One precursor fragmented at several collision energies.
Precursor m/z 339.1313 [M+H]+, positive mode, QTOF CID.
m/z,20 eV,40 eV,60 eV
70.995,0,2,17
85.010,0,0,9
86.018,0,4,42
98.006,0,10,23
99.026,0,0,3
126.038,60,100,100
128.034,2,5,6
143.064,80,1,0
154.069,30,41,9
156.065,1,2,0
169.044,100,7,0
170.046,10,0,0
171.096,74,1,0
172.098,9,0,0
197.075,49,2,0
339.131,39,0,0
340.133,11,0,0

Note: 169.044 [C7H9N2OS+] is the top peak at low CE, replaced by 126.038 [C6H8NS+] once the energy is high.
1. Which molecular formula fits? C15H22N4OS2
2. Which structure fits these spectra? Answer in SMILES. Cc1nc(CNC(=O)NCc2csc(C(C)(C)C)n2)sc1C
